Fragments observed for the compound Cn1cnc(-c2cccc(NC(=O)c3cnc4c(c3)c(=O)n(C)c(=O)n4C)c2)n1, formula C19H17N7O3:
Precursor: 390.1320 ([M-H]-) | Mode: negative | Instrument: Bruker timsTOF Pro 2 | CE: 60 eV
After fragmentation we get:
strong (>30%): 76.0183 190.0618
medium (5-30%): 107.0250 133.0401 164.0468 175.0387
